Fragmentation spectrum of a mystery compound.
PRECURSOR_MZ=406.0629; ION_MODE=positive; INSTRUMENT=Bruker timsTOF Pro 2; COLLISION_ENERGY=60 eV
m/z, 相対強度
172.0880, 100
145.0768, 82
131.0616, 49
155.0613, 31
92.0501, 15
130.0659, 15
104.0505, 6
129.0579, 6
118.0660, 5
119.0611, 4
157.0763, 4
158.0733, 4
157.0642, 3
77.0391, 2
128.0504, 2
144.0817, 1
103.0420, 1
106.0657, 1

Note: [M+H]+ assumed; M = 406.0629 - 1.0073 = 405.0556 Da.
Of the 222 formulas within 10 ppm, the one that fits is C18H16ClN3O4S (+1.5 ppm, RDBE 12).
Interpretation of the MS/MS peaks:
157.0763 C10H9N2+, loss of C8H8ClNO4S
145.0768 C9H9N2+, loss of C9H8ClNO4S
Interpreted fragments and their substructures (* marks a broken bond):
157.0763 *c1cc(C)nn1-c1ccccc1
145.0768 *c1cc(*)n(-c2ccccc2)n1
These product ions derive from COC(=O)c1ccc(S(=O)(=O)Nc2cc(C)nn2-c2ccccc2)cc1Cl, molecular formula C18H16ClN3O4S.
